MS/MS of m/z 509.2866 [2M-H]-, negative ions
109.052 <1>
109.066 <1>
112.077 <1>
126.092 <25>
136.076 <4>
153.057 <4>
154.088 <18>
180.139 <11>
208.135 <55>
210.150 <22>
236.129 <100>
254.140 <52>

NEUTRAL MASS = 255.1471
FORMULA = C13H21NO4
FRAGMENTS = 254.140 C13H20NO4-; 236.129 C13H18NO3-; 208.135 C12H18NO2-
SMILES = O=C(O)C1CCCC(C(=O)NCC2(CO)CC2)C1
INSTRUMENT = Bruker timsTOF Pro 2
COLLISION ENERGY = 60 eV
CCS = 223.4
